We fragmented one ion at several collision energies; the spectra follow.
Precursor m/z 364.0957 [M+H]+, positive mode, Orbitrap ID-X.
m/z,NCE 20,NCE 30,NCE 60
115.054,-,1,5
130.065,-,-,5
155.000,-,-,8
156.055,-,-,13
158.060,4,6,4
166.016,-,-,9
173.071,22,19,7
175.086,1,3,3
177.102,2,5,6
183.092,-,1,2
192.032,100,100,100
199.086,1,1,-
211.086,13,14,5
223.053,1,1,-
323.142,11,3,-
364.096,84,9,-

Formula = C19H14ClN5O
Smiles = N#Cc1cnc(N2CC(n3nc(-c4ccccc4)ccc3=O)C2)c(Cl)c1
